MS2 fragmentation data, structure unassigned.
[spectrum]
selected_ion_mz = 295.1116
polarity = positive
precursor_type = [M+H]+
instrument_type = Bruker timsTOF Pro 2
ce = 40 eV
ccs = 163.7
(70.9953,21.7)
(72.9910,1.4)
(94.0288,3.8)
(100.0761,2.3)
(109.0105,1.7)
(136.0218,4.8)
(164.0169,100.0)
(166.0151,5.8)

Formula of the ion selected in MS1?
C14H19N2O3S+
Main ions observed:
164.0169 C8H6NOS+, 136.0218 C7H6NS+
Which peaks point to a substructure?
100.0761 = methylene-morpholinium
Determine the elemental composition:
C14H18N2O3S
Rings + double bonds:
7
Notes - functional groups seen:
alcohol; tertiary amine; morpholine; furan; thiazole
Structure, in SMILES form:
OCCC1COCCN1Cc1csc(-c2ccco2)n1
What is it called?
2-(4-{[2-(furan-2-yl)-1,3-thiazol-4-yl]methyl}morpholin-3-yl)ethan-1-ol
